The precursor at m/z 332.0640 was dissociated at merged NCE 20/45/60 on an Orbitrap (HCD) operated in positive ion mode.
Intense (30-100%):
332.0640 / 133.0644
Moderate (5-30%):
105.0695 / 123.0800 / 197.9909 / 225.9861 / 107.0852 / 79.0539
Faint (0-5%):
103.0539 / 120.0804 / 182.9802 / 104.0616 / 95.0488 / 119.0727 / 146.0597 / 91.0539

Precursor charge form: [M+H]+. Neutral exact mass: 331.0572. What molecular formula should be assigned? C17H18BrNO. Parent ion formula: C17H19BrNO+. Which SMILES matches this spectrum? Cc1cc(C)cc(C(=O)Nc2c(C)cc(Br)cc2C)c1. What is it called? N-(4-bromo-2,6-dimethylphenyl)-3,5-dimethylbenzamide.
